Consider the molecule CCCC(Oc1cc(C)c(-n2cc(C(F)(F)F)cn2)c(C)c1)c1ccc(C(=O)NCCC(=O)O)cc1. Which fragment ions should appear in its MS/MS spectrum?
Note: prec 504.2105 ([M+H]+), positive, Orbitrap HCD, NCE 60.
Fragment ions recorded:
Tall [>30%]: 118.041; 131.049 [C9H7O+]
Medium [5-30%]: 90.046; 159.080 [C11H11O+]; 160.088
Short [<5%]: 91.054 [C7H7+]; 103.054 [C8H7+]; 131.085 [C10H11+]
